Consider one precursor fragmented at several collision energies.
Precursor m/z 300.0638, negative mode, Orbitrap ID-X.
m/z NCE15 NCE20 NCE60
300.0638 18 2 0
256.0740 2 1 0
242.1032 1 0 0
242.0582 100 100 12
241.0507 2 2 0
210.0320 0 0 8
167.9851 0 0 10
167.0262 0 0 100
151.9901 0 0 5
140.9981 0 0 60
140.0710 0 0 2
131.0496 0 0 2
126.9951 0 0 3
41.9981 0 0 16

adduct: [M-H]-
fragments: 242.0582 C11H13ClNO3-; 167.9851 C7H3ClNO2-; 41.9981 CNO-
formula: C13H16ClNO5
smiles: COC(C)(C)C(=O)Nc1ccc(OCC(=O)O)c(Cl)c1
